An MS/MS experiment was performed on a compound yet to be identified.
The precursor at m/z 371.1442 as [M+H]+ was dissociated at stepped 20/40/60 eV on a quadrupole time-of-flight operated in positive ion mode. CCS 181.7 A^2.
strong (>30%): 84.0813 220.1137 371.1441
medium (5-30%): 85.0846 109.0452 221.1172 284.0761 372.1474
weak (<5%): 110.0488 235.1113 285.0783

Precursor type [M+H]+; M(neutral) = 371.1442 - 1.0073 = 370.1369 Da.
Of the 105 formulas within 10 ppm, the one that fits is C17H23FN2O4S (+1.8 ppm, RDBE 7).
Top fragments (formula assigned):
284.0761 C13H15FNO3S+, loss of morpholine (C4H9NO)
235.1113 C9H19N2O3S+, loss of C8H5FO
220.1137 C13H15FNO+, loss of C4H9NO3S
109.0452 C7H6F+, loss of C10H18N2O4S; fluorobenzyl
84.0813 C5H10N+, loss of C12H14FNO4S; tetrahydropyridinium (piperidine type)
Fragmentation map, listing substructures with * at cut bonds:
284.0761 *S(=O)(=O)C1CCCN(C(=O)Cc2cccc(F)c2)C1
235.1113 *N1CCCC(S(=O)(=O)N2CCOCC2)C1
220.1137 *C1CCCN(C(=O)Cc2cccc(F)c2)C1
109.0452 *Cc1cccc(F)c1
With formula C17H23FN2O4S, the structure that explains the spectrum is O=C(Cc1cccc(F)c1)N1CCCC(S(=O)(=O)N2CCOCC2)C1.
